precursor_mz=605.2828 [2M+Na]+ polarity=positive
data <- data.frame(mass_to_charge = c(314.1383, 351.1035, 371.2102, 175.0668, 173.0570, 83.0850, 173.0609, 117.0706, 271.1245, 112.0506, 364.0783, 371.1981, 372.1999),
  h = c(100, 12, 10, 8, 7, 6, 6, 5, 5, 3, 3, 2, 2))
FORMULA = C16H21NO4
FRAGMENTS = 173.0609 C11H9O2+; 117.0706 C9H9+
SMILES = Cc1ccc(C)c(C(=O)N(CC(=O)O)C2CCOCC2)c1
INSTRUMENT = Bruker timsTOF Pro 2
COLLISION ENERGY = 40 eV
CCS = 246.1
